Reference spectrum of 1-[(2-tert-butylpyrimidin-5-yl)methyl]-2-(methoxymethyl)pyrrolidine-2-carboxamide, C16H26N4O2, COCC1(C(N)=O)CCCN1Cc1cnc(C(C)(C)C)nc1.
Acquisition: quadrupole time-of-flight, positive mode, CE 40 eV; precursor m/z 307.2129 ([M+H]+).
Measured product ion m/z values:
149.1081  100; 134.0845  53; 132.0815  47; 262.1913  31; 108.0814  20; 117.0578  17; 122.0969  16; 94.0655  10; 82.0654  7; 114.0919  6; 105.0705  5
CCS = 181.6
